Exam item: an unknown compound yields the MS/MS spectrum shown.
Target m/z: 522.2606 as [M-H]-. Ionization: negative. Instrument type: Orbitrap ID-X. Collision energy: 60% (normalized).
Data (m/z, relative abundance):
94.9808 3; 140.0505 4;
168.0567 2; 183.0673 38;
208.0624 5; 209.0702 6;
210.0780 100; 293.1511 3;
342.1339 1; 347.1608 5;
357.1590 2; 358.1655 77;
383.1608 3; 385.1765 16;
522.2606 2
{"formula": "C30H33N7O2", "smiles": "C=CC(=O)N1CCCC(n2nc(-c3cccc(C(=O)Nc4ccc(C(C)C)c(C)c4)c3)c3c(N)ncnc32)C1"}
